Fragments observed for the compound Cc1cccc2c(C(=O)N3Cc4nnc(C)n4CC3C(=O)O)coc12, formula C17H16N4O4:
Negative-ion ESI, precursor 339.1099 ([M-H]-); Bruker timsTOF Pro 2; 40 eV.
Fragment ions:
>30% | 131.050 [C9H7O-]
5-30% | 200.072 [C12H10NO2-],173.061 [C11H9O2-]
<5% | 182.061 [C12H8NO-]
CCS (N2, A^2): 183.2
